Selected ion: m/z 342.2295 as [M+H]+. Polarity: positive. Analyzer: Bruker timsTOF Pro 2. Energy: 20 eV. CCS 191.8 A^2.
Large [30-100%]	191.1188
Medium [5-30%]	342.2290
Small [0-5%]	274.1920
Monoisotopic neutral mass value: 341.2216. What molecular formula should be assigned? C19H27N5O. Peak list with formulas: 274.1920 C16H24N3O+, 191.1188 C11H15N2O+. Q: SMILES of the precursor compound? CCN(c1ccc(C(=O)N2CCCC2Cn2cccn2)cn1)C(C)C. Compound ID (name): N-ethyl-N-(propan-2-yl)-5-{2-[(1H-pyrazol-1-yl)methyl]pyrrolidine-1-carbonyl}pyridin-2-amine.
